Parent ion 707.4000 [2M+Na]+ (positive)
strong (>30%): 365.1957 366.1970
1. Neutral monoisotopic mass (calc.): 342.2056
2. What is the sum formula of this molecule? C19H26N4O2
3. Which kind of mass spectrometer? Bruker timsTOF Pro 2
4. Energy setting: 40 eV
5. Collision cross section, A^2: 251.8
